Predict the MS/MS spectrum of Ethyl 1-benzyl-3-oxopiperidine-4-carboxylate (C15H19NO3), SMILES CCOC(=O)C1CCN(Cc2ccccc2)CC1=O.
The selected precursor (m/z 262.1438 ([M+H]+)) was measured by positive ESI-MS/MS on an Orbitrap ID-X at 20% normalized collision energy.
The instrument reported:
+++ (over 30%): 216.1019 91.0540 262.1436
++ (5 to 30%): 171.0889 188.1068 170.0964
+ (up to 5%): 159.0802 244.1337
